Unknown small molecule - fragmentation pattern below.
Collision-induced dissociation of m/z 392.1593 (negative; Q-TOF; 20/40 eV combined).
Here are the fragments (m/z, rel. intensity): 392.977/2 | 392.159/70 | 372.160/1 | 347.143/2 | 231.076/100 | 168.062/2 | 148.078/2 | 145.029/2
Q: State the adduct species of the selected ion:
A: [M-H]-
Q: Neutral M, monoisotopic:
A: 393.1664
Q: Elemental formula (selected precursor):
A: C20H21F3N3O2-
Q: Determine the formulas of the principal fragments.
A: 231.076 C10H10F3N2O-
Q: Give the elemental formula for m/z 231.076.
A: C10H10F3N2O-
Q: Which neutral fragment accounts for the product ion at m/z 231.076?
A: C10H11NO
Q: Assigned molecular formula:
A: C20H22F3N3O2
Q: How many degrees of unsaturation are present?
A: 10
Q: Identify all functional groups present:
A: amide; urea; benzene ring; trifluoromethyl
Q: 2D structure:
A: C(=O)(NCC)c1ccc(CNC(=O)NC(C)c2ccc(C(F)(F)F)cc2)cc1
